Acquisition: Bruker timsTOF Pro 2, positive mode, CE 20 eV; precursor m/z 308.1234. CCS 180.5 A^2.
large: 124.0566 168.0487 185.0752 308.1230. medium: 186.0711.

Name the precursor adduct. [M+H]+. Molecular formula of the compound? C15H18FN3OS. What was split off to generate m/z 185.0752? C7H6FN. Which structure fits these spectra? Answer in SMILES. CC(NC(=O)c1csc(C(C)(C)C)n1)c1cncc(F)c1.
